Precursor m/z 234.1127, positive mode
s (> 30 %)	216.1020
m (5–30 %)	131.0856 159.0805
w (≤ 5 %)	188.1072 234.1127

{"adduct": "[M+H]+", "neutral_mass": "233.1052", "candidate_formulas": "C13H15NO3 (+1.0 ppm), C6H15N7OS (-2.0 ppm), C8H16ClN5O (+4.7 ppm); 5 CHNOPSFCl formulas within 5 ppm", "formula": "C13H15NO3", "fragments": "216.1020 C13H14NO2+; 188.1072 C12H14NO+; 159.0805 C11H11O+; 131.0856 C10H11+", "smiles": "CN1CCC(Cc2ccccc2)(C(=O)O)C1=O", "instrument": "Orbitrap ID-X", "collision_energy": "NCE 20%"}
